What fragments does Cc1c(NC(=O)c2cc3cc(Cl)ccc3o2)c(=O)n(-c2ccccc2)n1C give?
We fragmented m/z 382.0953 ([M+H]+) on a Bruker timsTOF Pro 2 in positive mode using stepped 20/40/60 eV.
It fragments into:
# major (over 30%)
178.9900 [C9H4ClO2+] / 382.0958 [C20H17ClN3O3+]
# moderate (5 to 30%)
123.0001 [C7H4Cl+] / 364.0854 [C20H15ClN3O2+]
CCS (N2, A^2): 194.0
